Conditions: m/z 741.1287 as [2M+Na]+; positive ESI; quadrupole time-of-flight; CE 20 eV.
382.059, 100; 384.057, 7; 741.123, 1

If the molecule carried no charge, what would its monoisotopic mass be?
359.0691
Anyone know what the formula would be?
C16H19Cl2NO4
Ion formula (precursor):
C32H38Cl4N2NaO8+
